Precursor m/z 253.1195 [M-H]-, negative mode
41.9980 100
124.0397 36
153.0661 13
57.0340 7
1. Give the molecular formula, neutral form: C12H18N2O4
2. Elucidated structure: CC(C)(C)OC(=O)N1CC2(CC(=O)CC(=O)N2)C1
3. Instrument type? Orbitrap ID-X
4. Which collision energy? NCE 60
